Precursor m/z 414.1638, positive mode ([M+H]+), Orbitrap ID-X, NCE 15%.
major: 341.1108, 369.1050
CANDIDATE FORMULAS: C10H24F4N7O4P (+0.4 ppm), C19H22F3N3O4 (+0.7 ppm), C12H22F3N9O2S (-1.0 ppm); 71 CHNOPSFCl formulas within 5 ppm
FORMULA: C19H22F3N3O4
SMILES: COCCN(CC(=O)N(C)C)C(=O)c1nc(-c2cccc(C(F)(F)F)c2)oc1C
